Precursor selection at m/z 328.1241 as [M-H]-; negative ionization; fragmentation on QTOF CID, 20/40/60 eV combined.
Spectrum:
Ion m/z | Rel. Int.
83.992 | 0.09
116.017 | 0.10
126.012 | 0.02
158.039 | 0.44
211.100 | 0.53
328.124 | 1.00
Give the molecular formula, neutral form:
C16H19N5OS
Which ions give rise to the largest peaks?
158.039 C5H8N3OS-; 83.992 C3H2NS-
Structure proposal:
COCCc1nsc(NCc2ccc(-n3cccn3)cc2C)n1
